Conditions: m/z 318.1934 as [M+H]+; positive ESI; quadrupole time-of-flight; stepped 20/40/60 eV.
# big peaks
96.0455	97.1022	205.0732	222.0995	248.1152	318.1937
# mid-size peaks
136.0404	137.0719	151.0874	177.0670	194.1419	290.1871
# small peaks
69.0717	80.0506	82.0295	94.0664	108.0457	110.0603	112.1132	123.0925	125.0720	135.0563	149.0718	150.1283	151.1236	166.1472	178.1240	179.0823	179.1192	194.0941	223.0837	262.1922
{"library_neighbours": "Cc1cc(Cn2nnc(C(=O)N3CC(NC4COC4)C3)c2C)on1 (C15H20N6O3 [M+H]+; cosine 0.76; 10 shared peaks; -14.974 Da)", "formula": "C16H23N5O2", "precursor_ion": "C16H24N5O2+", "rdbe": "8", "smiles": "Cc1cc(Cn2nnc(C(=O)N3C(C)CCC3(C)C)c2C)on1"}
